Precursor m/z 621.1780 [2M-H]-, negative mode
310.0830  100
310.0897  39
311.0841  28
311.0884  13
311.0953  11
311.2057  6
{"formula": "C15H18ClNO4", "precursor_ion": "C30H35Cl2N2O8-", "instrument": "Bruker timsTOF Pro 2", "collision_energy": "20 eV", "ccs": "238.9"}
